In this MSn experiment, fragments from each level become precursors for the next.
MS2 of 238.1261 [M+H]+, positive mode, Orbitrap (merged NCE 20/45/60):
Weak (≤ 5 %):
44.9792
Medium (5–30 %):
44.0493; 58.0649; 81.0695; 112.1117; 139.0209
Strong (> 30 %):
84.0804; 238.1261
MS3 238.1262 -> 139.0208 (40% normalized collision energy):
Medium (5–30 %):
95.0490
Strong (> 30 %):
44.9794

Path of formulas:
C13H20NOS+ -(C6H13N)-> C7H7OS+
State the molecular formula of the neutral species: C13H19NOS
Which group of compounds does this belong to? Thioethers / Aryl thioethers
Structural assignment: CN1CCCC1CCSc1ccc(O)cc1
